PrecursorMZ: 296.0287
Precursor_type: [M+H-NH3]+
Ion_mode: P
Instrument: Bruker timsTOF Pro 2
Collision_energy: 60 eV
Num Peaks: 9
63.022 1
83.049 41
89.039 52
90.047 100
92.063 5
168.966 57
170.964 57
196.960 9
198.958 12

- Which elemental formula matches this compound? C13H17BrN2O2
- 2D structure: Cc1cc(Br)cc(C(=O)NC(C)(C)CC(N)=O)c1
- Name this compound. 3-[(3-bromo-5-methylphenyl)formamido]-3-methylbutanamide
